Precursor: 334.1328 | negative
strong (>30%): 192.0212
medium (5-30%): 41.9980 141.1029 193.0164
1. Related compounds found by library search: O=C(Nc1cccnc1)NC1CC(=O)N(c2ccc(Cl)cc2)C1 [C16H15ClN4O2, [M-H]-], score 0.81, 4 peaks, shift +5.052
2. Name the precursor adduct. [M-H]-
3. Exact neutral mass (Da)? 335.1401
4. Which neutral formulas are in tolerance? C17H22ClN3O2 (+0.1 ppm), C9H24Cl2FN7O (-0.8 ppm), C11H23F2NO8 (+2.7 ppm), C12H22ClF4N3O (+3.9 ppm); 23 CHNOPSFCl formulas within 5 ppm
5. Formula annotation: C17H22ClN3O2
6. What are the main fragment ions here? 141.1029 C7H13N2O-; 41.9980 CNO-
7. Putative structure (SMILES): CC1CCCN(C(=O)NC2CC(=O)N(c3ccc(Cl)cc3)C2)C1
8. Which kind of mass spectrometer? Orbitrap ID-X
9. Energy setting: NCE 30
